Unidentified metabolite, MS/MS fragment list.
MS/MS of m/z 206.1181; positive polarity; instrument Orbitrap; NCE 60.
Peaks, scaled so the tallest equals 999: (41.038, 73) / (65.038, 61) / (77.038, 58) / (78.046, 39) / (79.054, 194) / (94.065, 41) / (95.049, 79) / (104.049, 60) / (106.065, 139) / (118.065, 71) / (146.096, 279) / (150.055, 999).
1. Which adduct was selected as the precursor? [M+H]+
2. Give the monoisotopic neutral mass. 205.1103
3. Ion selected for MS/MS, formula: C12H16NO2+
4. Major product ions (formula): 150.055 C8H8NO2+, 146.096 C10H12N+, 118.065 C8H8N+, 106.065 C7H8N+, 95.049 C6H7O+, 79.054 C6H7+, 65.038 C5H5+, 41.038 C3H5+
5. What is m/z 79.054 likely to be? C6H7+
6. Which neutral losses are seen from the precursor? C4H8O2 (C4H8O2) to 118.065
7. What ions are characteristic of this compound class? 77.038 = phenyl
8. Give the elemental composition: C12H15NO2
9. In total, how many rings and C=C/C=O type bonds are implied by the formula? 6
10. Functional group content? carboxylic acid, aniline nitrogen, benzene ring, piperidine
11. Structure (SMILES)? O=C(O)c1ccc(N2CCCCC2)cc1
